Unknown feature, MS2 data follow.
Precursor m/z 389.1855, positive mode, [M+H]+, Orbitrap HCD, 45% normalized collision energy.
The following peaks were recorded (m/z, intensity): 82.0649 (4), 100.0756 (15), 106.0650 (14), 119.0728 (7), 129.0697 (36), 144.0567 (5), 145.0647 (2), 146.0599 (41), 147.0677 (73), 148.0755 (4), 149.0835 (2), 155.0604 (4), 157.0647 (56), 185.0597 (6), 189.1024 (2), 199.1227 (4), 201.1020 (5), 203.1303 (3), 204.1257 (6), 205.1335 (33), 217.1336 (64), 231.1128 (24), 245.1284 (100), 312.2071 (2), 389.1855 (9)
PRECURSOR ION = C24H25N2O3+
FORMULA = C24H24N2O3
RDBE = 14
SMILES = Cc1cc(NC(=O)COc2ccc3ccccc3c2)ccc1N1CCCCC1=O
